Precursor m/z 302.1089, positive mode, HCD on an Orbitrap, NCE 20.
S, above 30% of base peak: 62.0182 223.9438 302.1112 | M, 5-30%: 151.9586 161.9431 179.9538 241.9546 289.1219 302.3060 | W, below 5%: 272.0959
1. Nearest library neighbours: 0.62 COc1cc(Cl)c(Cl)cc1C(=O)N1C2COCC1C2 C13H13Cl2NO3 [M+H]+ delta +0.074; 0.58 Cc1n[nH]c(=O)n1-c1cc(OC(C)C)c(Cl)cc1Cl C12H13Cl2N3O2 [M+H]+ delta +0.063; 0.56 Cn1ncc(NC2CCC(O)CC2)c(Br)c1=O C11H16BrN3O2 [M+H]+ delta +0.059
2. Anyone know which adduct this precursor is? [M]+
3. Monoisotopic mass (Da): 302.1089
4. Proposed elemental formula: C16H18N2O2S
